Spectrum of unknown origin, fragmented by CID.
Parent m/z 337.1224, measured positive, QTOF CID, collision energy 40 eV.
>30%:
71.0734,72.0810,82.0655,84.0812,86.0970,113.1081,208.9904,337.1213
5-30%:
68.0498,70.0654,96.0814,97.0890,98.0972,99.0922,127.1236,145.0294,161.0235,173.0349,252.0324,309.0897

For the [M+H]+ case the neutral comes to 337.1224 - 1.0073 = 336.1151 Da.
Elemental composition C16H20N2O4S (+2.2 ppm, RDBE 8), picked from 79 formulas within 10 ppm.
What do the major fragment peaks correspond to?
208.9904 C9H5O4S+, loss of C7H16N2
113.1081 C6H13N2+, loss of C10H8O4S
86.0970 C5H12N+, loss of C11H9NO4S
84.0812 C5H10N+, loss of C11H11NO4S
82.0655 C5H8N+, loss of C11H13NO4S
72.0810 C4H10N+, loss of C12H11NO4S
71.0734 C4H9N+, loss of C12H12NO4S
The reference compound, CCN1CCCN(S(=O)(=O)c2ccc3oc(=O)ccc3c2)CC1, has the formula C16H20N2O4S.
